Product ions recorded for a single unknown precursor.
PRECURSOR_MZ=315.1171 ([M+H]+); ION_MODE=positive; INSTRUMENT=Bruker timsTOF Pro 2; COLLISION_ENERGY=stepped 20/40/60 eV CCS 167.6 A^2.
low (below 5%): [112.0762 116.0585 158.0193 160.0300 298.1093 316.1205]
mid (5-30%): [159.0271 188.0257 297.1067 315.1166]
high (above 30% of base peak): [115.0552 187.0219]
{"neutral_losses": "H2O (water) to 297.1067", "formula": "C17H18N2O2S", "smiles": "CN1CCCC(NC(=O)c2cscc2-c2ccccc2)C1=O"}
